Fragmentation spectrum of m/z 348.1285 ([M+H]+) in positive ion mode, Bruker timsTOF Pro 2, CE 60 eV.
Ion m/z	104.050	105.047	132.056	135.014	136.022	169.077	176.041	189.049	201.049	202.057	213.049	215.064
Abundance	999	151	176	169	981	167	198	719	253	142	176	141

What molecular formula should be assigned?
C19H17N5S
Annotated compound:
2-{4-[4-(pyridin-4-yl)-1,3-thiazol-2-yl]piperidin-1-yl}pyridine-3-carbonitrile
Putative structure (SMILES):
N#Cc1cccnc1N1CCC(c2nc(-c3ccncc3)cs2)CC1
